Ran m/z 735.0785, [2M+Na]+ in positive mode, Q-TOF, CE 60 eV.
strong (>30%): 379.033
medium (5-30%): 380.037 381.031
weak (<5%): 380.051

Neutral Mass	356.0442
Formula	C15H11F3N2O3S
